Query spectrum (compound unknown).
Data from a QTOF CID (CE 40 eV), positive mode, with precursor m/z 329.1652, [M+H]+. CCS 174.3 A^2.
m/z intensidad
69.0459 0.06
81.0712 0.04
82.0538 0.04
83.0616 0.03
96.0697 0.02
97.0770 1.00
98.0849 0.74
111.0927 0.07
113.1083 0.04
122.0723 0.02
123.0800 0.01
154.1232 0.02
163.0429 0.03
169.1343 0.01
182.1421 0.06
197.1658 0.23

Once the [M+H]+ adduct is accounted for, M = 329.1652 - 1.0073 = 328.1579 Da.
Even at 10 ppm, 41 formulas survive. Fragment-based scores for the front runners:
C22H20N2O +1.1 ppm, 100%
C14H21F5N2O +1.6 ppm, 100%
C14H24N4O3S +3.1 ppm, 100%
C15H17FN8 +5.8 ppm, 100%
No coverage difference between C14H24N4O3S and C22H20N2O was observed; formula = C14H24N4O3S (+3.1 ppm, RDBE 5).
Key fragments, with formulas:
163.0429 C6H11O3S+, loss of C8H14N4
98.0849 C5H10N2+, loss of C9H15N2O3S
97.0770 C5H9N2+, loss of C9H16N2O3S
83.0616 C4H7N2+, loss of C10H18N2O3S
82.0538 C4H6N2+, loss of C10H19N2O3S
81.0712 C6H9+, loss of C8H16N4O3S
69.0459 C3H5N2+, loss of C11H20N2O3S
Our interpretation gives 2-(1H-imidazol-2-yl)-1-methyl-4-[2-(oxolan-2-yl)ethanesulfonyl]piperazine (C14H24N4O3S): C(CS(=O)(=O)N1CCN(C)C(c2ncc[nH]2)C1)C1CCCO1
